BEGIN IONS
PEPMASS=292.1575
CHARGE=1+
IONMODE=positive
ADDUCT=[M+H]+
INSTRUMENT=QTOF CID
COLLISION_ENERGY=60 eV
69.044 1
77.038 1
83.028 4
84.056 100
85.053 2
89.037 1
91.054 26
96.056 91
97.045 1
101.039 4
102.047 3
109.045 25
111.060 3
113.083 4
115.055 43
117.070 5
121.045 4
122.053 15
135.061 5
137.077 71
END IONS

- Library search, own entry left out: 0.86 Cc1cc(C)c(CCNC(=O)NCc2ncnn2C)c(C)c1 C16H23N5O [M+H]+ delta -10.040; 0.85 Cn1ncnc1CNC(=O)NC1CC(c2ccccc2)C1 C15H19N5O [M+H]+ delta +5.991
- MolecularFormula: C14H18FN5O
- Degree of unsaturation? 8
- Exam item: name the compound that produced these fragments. 1-[(4-fluoro-3,5-dimethylphenyl)methyl]-3-[(1-methyl-1H-1,2,4-triazol-5-yl)methyl]urea
- Structure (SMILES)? Cc1cc(CNC(=O)NCc2ncnn2C)cc(C)c1F
